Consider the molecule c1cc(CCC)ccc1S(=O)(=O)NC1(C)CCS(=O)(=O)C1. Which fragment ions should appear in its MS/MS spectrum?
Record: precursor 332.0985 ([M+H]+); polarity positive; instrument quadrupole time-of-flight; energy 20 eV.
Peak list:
Low: [91.0547 [C7H7+]	182.0630 [C9H12NOS+]	185.0432	200.0801	202.0696]
Mid: [133.0320 [C5H9O2S+]	147.0918	200.0738 [C9H14NO2S+]]
High: [119.0857 [C9H11+]	183.0478 [C9H11O2S+]]
Ion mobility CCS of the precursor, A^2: 173.7
